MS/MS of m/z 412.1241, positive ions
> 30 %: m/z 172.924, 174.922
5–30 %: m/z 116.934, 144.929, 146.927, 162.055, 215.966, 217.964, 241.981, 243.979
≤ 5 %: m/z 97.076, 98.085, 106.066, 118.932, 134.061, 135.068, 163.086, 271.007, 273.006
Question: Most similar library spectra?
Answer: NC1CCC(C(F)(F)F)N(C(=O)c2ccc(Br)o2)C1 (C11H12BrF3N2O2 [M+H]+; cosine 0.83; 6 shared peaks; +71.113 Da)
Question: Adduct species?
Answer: [M+H]+
Question: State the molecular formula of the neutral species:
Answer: C18H26BrN3O3
Question: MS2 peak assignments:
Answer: 215.966 C7H7BrNO2+; 172.924 C5H2BrO2+; 162.055 C9H8NO2+
Question: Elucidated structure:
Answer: CC1CC(C)CN(C(=O)CN2CCN(C(=O)c3coc(Br)c3)CC2)C1
Question: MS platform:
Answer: Bruker timsTOF Pro 2
Question: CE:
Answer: 60 eV
Question: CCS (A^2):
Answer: 200.7
